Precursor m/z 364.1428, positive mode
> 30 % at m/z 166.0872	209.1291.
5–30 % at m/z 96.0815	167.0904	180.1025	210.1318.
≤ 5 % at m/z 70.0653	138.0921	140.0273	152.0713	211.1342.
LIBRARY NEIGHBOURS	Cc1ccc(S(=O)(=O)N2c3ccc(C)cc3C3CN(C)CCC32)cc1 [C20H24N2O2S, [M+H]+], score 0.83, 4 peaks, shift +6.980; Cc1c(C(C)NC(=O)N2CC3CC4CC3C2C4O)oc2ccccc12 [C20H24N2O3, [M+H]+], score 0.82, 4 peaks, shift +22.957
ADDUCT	[M+H]+
NEUTRAL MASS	363.1350
FORMULA	C18H22ClN3O3
NAME	N-(4-chlorophenyl)-2-{2,6-dioxo-[1,4'-bipiperidin]-1'-yl}acetamide
SMILES	O=C(CN1CCC(N2C(=O)CCCC2=O)CC1)Nc1ccc(Cl)cc1
INSTRUMENT	Bruker timsTOF Pro 2
COLLISION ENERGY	40 eV
CCS	195.3
